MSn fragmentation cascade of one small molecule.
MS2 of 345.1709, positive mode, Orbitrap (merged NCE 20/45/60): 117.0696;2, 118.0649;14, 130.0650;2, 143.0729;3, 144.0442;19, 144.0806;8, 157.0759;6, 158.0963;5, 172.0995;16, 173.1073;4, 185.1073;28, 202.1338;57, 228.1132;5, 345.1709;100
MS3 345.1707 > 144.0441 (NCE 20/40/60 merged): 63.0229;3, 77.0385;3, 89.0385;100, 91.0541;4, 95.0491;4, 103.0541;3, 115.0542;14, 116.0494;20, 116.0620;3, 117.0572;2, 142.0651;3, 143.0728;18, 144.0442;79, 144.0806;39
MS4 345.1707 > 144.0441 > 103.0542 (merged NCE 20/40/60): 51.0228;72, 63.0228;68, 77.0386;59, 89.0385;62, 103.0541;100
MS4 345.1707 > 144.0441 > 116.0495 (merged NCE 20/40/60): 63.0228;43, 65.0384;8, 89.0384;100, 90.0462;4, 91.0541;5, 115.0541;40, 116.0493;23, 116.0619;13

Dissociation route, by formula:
C21H21N4O+ -(C12H15N3)-> C9H6NO+ -(CO)-> C8H6N+
1. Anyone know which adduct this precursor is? [M+H]+
2. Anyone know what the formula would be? C21H20N4O
3. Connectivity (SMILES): Cn1nccc1-c1ccc(CCNC(=O)c2cc3ccccc3[nH]2)cc1
